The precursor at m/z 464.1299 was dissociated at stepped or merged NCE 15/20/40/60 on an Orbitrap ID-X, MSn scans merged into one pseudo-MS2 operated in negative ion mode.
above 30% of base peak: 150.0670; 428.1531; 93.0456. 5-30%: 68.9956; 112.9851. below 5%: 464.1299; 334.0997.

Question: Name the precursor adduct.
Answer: [M+Cl]-
Question: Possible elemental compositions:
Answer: C24H20FN5O2 (+0.9 ppm), C14H26F6N3O3P (-2.6 ppm), C12H29ClN9O2PS (+3.2 ppm), C11H22ClF6N9 (+3.3 ppm); 85 CHNOPSFCl formulas within 5 ppm
Question: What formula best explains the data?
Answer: C24H20FN5O2
Question: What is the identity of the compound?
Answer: 2-[3-(4-fluorophenyl)-1-phenyl-1H-pyrazol-4-yl]-N-{[(pyridin-3-yl)carbamoyl]methyl}acetamide
Question: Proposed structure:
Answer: O=C(Cc1cn(-c2ccccc2)nc1-c1ccc(F)cc1)NCC(=O)Nc1cccnc1
